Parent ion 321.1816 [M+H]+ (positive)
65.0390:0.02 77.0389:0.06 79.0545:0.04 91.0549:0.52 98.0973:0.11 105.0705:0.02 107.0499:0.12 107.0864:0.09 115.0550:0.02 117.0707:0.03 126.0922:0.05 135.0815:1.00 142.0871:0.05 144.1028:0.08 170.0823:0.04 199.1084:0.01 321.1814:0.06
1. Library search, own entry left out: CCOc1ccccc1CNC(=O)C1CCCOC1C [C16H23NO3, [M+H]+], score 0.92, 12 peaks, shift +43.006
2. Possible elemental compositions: C14H25FN2O5 (-1.3 ppm), C17H24N2O4 (+2.2 ppm), C12H24F4N2O3 (+6.3 ppm), C7H23ClF2N10 (-6.4 ppm); 27 CHNOPSFCl formulas within 10 ppm
3. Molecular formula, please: C17H24N2O4
4. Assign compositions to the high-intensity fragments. 144.1028 C7H14NO2+; 142.0871 C7H12NO2+; 135.0815 C9H11O+; 107.0864 C8H11+; 107.0499 C7H7O+; 98.0973 C6H12N+; 91.0549 C7H7+; 77.0389 C6H5+
5. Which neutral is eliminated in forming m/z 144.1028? C10H11NO2
6. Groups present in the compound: carboxylic acid, urea, benzene ring, piperidine
7. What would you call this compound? 1-{[(2-ethoxyphenyl)methyl]carbamoyl}-4-methylpiperidine-3-carboxylic acid
8. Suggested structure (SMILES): CCOc1ccccc1CNC(=O)N1CCC(C)C(C(=O)O)C1
9. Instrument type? Bruker timsTOF Pro 2
10. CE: 20/40/60 eV combined
11. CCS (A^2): 172.7
